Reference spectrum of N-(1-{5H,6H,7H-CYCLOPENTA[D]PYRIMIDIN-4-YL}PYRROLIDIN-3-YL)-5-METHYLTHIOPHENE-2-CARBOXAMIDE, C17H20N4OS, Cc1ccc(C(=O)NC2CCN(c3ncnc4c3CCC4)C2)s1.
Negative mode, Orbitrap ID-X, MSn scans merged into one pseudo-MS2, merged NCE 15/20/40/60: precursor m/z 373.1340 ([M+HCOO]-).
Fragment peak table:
41.998 3 CNO-
44.998 27
56.980 4
97.012 100 C5H5S-
134.072 5 C7H8N3-
229.109 6 C12H13N4O-
327.128 62 C17H19N4OS-
